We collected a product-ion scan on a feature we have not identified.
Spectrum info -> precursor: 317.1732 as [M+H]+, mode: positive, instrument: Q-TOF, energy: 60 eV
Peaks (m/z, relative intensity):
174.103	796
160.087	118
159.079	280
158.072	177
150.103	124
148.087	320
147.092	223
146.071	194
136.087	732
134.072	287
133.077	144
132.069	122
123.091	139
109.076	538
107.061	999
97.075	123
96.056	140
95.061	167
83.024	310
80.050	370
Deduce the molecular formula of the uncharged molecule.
C15H20N6O2
Resolved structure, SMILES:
CC(=O)NC1(c2nc(C)no2)CCN(c2nc(C)cnc2C)C1
Compound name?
N-[1-(3,6-dimethylpyrazin-2-yl)-3-(3-methyl-1,2,4-oxadiazol-5-yl)pyrrolidin-3-yl]acetamide
